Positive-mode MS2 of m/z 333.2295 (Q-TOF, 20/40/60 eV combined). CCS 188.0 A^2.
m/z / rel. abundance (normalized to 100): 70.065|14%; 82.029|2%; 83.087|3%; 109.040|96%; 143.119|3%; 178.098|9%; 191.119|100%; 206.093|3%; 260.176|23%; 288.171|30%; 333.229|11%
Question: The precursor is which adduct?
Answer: [M+H]+
Question: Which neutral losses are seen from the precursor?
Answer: C2H7N (dimethylamine or ethylamine) to 288.171
Question: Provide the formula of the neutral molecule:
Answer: C18H28N4O2
Question: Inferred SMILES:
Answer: Cc1c(C(=O)N2CCCC2C(=O)N(C)C)cnn1C1CCCCC1
